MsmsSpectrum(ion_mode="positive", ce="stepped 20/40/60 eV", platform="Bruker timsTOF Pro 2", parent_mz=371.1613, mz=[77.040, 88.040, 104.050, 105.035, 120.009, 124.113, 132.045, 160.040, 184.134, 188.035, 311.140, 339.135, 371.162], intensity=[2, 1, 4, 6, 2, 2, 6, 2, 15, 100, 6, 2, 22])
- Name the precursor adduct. [M+H]+
- Formula: C20H22N2O5
- Structure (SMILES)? COC(=O)C1CC2CCCCC2N1C(=O)c1ccc(-c2ccco2)[nH]c1=O
